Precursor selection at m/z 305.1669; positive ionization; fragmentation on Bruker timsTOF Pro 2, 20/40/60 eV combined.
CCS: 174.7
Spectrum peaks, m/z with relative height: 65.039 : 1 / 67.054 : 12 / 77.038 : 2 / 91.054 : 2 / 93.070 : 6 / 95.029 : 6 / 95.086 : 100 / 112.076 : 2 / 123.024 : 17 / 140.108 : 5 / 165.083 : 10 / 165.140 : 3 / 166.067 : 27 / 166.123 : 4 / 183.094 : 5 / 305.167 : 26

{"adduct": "[M+H]+", "formula": "C17H21FN2O2", "groups": "amide; benzene ring; aryl fluoride", "smiles": "O=C(NCCNC(=O)C1(C)CC=CCC1)c1ccc(F)cc1"}
